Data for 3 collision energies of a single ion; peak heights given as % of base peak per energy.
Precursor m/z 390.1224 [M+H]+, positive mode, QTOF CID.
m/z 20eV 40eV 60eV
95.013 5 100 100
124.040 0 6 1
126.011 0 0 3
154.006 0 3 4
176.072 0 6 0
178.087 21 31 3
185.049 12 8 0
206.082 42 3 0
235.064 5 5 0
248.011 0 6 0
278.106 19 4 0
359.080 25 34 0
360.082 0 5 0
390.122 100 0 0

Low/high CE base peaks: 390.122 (C19H21ClN3O4+) / 95.013 (C5H3O2+).
{"fragments": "359.080 C18H16ClN2O4+; 278.106 C14H17ClN3O+; 206.082 C11H12NO3+; 185.049 C8H10ClN2O+; 178.087 C10H12NO2+; 95.013 C5H3O2+", "formula": "C19H20ClN3O4", "smiles": "c1(NC(=O)C2CCN(C(=O)c3ccoc3)CC2)ccc(Cl)c(C(=O)NC)c1"}
